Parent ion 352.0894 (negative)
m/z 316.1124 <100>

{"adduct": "[M+Cl]-", "neutral_mass": "317.1198", "candidate_formulas": "C16H19N3O2S (+0.6 ppm), C11H22F3N3S2 (-2.3 ppm), C13H17F6NO (-4.5 ppm), C10H22Cl2FN5O (+4.6 ppm); 23 CHNOPSFCl formulas within 5 ppm", "formula": "C16H19N3O2S", "precursor_ion": "C16H19ClN3O2S-", "neutral_losses": "ClH (hydrogen chloride) to 316.1124", "smiles": "CCc1cc(Nc2ccc(S(C)(=O)=O)cc2)nc(C2CC2)n1", "instrument": "Orbitrap ID-X", "collision_energy": "15% (normalized)"}
